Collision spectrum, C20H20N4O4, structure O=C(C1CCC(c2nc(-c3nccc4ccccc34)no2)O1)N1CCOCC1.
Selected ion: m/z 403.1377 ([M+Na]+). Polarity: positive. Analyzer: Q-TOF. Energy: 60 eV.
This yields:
216.0605 11
156.1021 100 C8H14NO2+
139.0177 2
111.0684 20
88.0753 19 C4H10NO+
86.0596 13 C4H8NO+
71.0504 47 C4H7O+
70.0300 28 C3H4NO+
CCS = 194.5
